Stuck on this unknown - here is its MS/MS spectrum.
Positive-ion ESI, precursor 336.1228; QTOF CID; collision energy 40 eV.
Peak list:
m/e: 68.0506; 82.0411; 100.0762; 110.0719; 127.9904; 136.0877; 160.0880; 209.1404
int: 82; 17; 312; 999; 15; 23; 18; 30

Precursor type [M+H]+; M(neutral) = 336.1228 - 1.0073 = 335.1155 Da.
Mass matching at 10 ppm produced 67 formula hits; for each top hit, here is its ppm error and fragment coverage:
C10H15F2N7O4 +0.5 ppm, 100%
C15H18ClN5O2 +1.9 ppm, 100%
C14H18N5O3P +2.4 ppm, 100%
C13H17N7O2S -2.7 ppm, 100%
C10H19Cl2N9 +4.4 ppm, 100%
The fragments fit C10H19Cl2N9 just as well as C15H18ClN5O2, but the true formula is C15H18ClN5O2 (+1.9 ppm, RDBE 9).
Candidate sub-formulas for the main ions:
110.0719 C5H8N3+, loss of C10H11ClN2O2
100.0762 C5H10NO+, loss of C10H9ClN4O
68.0506 C4H6N+, loss of C11H13ClN4O2
Our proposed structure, COC1CC(c2nnc3n2CCC3)N(C(=O)c2cc(Cl)c[nH]2)C1, matches the formula C15H18ClN5O2.
